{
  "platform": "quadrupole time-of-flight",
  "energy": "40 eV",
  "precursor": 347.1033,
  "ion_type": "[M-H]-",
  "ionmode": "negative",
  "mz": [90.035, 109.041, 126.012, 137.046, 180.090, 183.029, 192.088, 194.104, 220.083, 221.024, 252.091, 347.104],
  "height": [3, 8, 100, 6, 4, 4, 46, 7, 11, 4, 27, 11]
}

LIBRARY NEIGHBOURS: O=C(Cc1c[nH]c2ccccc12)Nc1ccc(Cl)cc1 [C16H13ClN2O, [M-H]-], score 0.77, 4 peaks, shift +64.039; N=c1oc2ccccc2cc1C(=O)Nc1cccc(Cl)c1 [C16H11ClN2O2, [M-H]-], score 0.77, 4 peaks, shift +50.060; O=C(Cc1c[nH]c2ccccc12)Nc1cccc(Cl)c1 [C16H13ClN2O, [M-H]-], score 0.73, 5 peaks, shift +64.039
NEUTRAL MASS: 348.1102
FORMULA: C15H17ClN6O2
RDBE: 10
SMILES: O=C(CN1CCN(C(=O)c2c[nH]nn2)CC1)Nc1ccccc1Cl
